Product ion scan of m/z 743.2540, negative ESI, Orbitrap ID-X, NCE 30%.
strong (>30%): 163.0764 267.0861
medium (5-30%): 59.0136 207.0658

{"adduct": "[M-H]-", "formula": "C37H44O16", "smiles": "CC(=O)OC(C)C(O)(Cc1ccc(O)cc1)C(=O)OC(C)C(O)(Cc1ccc(O)cc1)C(=O)OCc1ccc(OC2OC(CO)C(O)C(O)C2O)cc1"}
